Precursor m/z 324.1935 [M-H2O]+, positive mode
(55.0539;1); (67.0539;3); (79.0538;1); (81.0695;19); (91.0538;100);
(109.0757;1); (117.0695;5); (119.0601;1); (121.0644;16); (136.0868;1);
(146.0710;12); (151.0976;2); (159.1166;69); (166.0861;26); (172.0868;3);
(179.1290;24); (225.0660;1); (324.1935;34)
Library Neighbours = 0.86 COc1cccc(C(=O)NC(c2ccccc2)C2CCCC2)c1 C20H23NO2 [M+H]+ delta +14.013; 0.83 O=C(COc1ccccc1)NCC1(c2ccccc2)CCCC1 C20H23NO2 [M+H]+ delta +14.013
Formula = C19H26N4O2
Fragments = 146.0710 C8H8N3+, 121.0644 C8H9O+, 117.0695 C9H9+, 91.0538 C7H7+, 81.0695 C6H9+
Rdbe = 9
Instrument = Orbitrap ID-X
Collision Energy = merged NCE 20/30/45/60
